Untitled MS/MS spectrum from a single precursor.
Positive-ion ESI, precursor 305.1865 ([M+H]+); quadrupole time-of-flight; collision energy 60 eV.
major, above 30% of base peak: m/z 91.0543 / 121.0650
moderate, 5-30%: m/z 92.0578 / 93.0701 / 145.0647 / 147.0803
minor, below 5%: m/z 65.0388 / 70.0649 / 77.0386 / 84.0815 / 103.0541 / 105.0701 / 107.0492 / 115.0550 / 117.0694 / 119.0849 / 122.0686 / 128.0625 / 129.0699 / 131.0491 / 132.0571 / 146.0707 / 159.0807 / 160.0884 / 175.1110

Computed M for [M+H]+: 305.1865 - 1.0073 = 304.1792
My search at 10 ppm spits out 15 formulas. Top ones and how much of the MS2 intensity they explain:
C17H24N2O3 +1.7 ppm, 99%
C11H25N6O2P +5.1 ppm, 83%
C10H21FN8O2 +6.8 ppm, 86%
Selected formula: C17H24N2O3 (error +1.7 ppm, RDBE 7).
My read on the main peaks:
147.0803 C10H11O+, loss of C7H14N2O2
145.0647 C10H9O+, loss of C7H16N2O2
121.0650 C8H9O+, loss of C9H16N2O2
93.0701 C7H9+, loss of C10H16N2O3
91.0543 C7H7+, loss of C10H18N2O3; benzyl/tropylium
Assigned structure COc1ccccc1CC1CCCN1C(=O)C(C)NC(C)=O; molecular formula C17H24N2O3.
